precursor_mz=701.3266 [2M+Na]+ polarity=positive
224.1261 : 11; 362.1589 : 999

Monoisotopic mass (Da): 339.1682
Provide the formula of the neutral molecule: C17H25NO6
In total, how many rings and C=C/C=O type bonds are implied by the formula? 6
What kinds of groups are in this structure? carboxylic acid; amide; furan
Output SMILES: Cc1oc(CN(C)C(=O)C(C)OCC2CCCCO2)cc1C(=O)O
Instrument: Bruker timsTOF Pro 2
Which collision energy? 60 eV
Collision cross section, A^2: 252.4
